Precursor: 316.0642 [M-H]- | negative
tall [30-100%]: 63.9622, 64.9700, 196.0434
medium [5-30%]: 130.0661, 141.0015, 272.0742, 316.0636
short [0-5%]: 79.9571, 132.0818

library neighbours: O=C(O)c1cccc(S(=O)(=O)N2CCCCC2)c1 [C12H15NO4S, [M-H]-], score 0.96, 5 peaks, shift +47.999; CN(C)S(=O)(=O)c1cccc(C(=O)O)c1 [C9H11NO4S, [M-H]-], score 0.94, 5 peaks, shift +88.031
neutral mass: 317.0722
candidate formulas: C9H9F6N5O (+1.1 ppm), C16H15NO4S (-2.2 ppm), C10H14F3NO7 (-2.4 ppm), C8H17ClFN5O3S (-3.1 ppm); 29 CHNOPSFCl formulas within 5 ppm
formula: C16H15NO4S
precursor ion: C16H14NO4S-
class: Tetrahydroisoquinolines
smiles: O=C(O)c1cccc(S(=O)(=O)N2CCc3ccccc3C2)c1
instrument: Orbitrap ID-X, MSn scans merged into one pseudo-MS2
collision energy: stepped or merged NCE 20/30/40/60
